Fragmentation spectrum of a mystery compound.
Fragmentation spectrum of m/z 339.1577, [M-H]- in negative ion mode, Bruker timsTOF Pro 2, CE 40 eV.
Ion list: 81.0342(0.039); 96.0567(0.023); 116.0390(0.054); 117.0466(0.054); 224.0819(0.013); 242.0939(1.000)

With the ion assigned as [M-H]-, the free molecule has mass 339.1577 + 1.0073 = 340.1650.
Searched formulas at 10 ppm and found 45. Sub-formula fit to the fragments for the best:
C14H29O7P -0.3 ppm, 100%
C17H20N6O2 +0.6 ppm, 100%
C13H25FN2O7 +1.2 ppm, 100%
C15H33O2PS2 -2.9 ppm, 100%
C15H19F3N6 +7.8 ppm, 100%
Equal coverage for C17H20N6O2 and C14H29O7P in the MS/MS; the formula we report is C17H20N6O2 (+0.6 ppm, RDBE 11).
The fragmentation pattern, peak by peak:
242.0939 C13H12N3O2-, loss of C4H7N3
117.0466 C7H5N2-, loss of C10H14N4O2
116.0390 C7H4N2-, loss of C10H15N4O2
81.0342 C5H5O-, loss of C12H14N6O
Pretty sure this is N1(C(=O)c2cccc3[nH]ncc23)CCCC(O)(Cc2nncn2C)C1 - formula checks out as C17H20N6O2.
